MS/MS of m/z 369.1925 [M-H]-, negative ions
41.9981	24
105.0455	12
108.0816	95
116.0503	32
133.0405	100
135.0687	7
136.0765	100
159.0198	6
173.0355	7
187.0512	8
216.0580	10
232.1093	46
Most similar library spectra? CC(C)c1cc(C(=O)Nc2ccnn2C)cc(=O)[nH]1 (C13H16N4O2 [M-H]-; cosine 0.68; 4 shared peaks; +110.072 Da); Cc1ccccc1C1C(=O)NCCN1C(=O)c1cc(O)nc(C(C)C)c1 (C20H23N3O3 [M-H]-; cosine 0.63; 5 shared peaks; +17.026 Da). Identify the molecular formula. C20H26N4O3. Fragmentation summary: 136.0765 C8H10NO-; 133.0405 C7H5N2O-; 108.0816 C7H10N-. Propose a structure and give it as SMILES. CC(C)c1cc(C(=O)Nc2ccc(NC(=O)CCN(C)C)cc2)cc(=O)[nH]1. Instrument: Orbitrap ID-X. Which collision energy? 60% (normalized).
